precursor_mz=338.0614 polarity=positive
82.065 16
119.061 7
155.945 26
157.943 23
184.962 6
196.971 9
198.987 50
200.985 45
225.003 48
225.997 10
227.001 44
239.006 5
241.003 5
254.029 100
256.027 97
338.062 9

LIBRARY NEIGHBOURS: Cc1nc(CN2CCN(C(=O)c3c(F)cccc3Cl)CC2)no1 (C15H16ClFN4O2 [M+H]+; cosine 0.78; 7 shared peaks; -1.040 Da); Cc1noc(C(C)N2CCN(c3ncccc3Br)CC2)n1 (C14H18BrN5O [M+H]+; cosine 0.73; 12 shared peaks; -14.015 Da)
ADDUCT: [M+H]+
FORMULA: C13H16BrN5O
PRECURSOR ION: C13H17BrN5O+
GROUPS: tertiary amine; pyridine; piperazine; aryl bromide
SMILES: C1CN(c2ccc(Br)cn2)CCN1Cc1nc(C)no1
INSTRUMENT: Bruker timsTOF Pro 2
COLLISION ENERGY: stepped 20/40/60 eV
CCS: 170.9
